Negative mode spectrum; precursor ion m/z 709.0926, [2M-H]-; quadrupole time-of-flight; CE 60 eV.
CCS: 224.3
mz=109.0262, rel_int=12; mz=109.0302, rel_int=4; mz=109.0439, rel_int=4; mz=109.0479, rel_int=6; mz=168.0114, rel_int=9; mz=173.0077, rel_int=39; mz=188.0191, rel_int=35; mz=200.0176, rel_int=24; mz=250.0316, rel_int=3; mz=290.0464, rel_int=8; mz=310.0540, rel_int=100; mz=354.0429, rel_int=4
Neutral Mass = 355.0501
Formula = C13H13F4NO4S
Fragments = 354.0429 C13H12F4NO4S-, 290.0464 C12H11F3NO2S-, 188.0191 C7H7FNO2S-, 173.0077 C7H6FO2S-, 109.0479 C4H7F2O-
Rdbe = 6
Smiles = Cc1cccc(S(=O)(=O)N2CC(C(=O)O)C(C(F)(F)F)C2)c1F
